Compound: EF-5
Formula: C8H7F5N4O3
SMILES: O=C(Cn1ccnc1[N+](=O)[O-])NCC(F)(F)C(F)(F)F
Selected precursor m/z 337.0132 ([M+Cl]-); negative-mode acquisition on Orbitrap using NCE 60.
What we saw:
{45.993, 100}
{82.017, 11}
{96.020, 56}
{106.041, 5}
{112.015, 98}
{186.028, 12}
